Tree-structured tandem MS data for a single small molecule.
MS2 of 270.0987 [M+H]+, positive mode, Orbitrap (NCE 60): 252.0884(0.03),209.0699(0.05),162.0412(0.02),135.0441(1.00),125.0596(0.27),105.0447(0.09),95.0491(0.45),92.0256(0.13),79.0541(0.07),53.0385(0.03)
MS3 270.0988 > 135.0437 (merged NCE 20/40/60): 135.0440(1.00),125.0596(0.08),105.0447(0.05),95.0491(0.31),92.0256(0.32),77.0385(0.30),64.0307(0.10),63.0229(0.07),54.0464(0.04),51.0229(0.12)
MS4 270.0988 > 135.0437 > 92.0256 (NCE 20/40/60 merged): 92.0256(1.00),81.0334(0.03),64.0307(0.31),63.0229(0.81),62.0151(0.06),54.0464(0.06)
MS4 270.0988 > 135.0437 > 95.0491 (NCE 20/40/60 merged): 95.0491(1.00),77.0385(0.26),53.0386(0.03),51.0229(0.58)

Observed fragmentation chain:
C13H12N5O2+ -(C5H5N5)-> C8H7O2+ -(C2H3O)-> C6H4O+
C13H12N5O2+ -(C5H5N5)-> C8H7O2+ -(C2O)-> C6H7O+
Formula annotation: C13H11N5O2. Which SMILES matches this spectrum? c1cc(C(=O)Nc2nc3ncccn3n2)ccc1OC.
